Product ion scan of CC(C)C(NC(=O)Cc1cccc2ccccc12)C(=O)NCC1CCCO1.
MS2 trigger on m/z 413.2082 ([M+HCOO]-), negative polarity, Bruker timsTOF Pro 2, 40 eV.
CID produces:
major [over 30%] at m/z 141.071 [C11H9-]; 182.070 [C8H10N2O3-]; 199.145 [C10H19N2O2-]; 225.125 [C11H17N2O3-].
moderate [5 to 30%] at m/z 115.088 [C5H11N2O-].
CCS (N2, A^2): 200.3
